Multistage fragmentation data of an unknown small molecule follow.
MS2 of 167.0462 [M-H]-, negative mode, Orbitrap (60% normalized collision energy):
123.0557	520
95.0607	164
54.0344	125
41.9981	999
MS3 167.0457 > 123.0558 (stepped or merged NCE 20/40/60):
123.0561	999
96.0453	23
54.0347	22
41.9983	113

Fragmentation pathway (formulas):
C7H7N2O3- -(CO2)-> C6H7N2O-
- What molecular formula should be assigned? C7H8N2O3
- Annotation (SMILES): Cc1nc(C(=O)O)c(=O)[nH]c1C
